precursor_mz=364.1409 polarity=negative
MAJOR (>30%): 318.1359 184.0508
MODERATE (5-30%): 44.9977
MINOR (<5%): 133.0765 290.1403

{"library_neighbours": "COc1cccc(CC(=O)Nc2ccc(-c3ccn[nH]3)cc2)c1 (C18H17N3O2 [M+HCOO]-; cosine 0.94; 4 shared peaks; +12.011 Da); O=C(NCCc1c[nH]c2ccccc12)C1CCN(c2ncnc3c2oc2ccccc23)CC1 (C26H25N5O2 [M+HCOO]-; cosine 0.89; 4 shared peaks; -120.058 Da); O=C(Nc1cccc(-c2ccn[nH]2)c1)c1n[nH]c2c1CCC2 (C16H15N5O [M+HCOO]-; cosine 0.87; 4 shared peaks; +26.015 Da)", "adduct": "[M+HCOO]-", "neutral_mass": "319.1433", "candidate_formulas": "C18H25NS2 (-0.5 ppm), C18H17N5O (-1.9 ppm), C15H26FNOS2 (-4.0 ppm); 17 CHNOPSFCl formulas within 5 ppm", "formula": "C18H17N5O", "fragments": "318.1359 C18H16N5O-; 290.1403 C17H16N5-; 184.0508 C10H6N3O-; 133.0765 C8H9N2-", "rdbe": "13", "smiles": "O=C(Nc1cccc(-c2ccn[nH]2)c1)c1ncnc2c1CCCC2", "instrument": "Orbitrap ID-X", "collision_energy": "merged NCE 15/20/60"}
